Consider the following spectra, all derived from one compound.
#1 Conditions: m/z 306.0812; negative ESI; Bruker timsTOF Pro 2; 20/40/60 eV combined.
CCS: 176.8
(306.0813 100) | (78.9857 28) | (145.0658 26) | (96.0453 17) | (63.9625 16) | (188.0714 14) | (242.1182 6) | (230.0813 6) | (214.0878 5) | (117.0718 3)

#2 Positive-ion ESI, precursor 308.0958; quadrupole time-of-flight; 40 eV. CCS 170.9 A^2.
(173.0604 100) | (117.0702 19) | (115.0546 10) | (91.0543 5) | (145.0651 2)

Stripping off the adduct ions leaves 307.0885 from 306.0812 as [M-H]-; 307.0885 from 308.0958 as [M+H]+.
Formula: C15H17NO4S
Fragments: from the [M+H]+ precursor, 173.0604 C11H9O2+; 117.0702 C9H9+; 115.0546 C9H7+
Smiles: S1(=O)(=O)CCC(NC(=O)c2oc3cc(C)ccc3c2C)C1
Name: N-(1,1-dioxo-1lambda6-thiolan-3-yl)-3,6-dimethyl-1-benzofuran-2-carboxamide
